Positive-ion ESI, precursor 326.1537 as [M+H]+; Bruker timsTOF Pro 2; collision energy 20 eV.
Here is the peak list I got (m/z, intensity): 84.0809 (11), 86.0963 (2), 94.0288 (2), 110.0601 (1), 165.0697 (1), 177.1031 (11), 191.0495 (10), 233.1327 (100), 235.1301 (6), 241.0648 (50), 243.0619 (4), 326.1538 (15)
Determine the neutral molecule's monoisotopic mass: 325.1460
m/z 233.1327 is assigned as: C10H21N2O2S+
To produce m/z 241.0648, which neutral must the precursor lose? C5H11N
Which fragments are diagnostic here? 84.0809 = tetrahydropyridinium (piperidine type)
Give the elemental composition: C15H23N3O3S
Functional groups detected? amide, sulfonamide, piperidine
Identify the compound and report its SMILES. O=C(c1ccc[nH]1)N1CCCC(S(=O)(=O)NC2CCCC2)C1
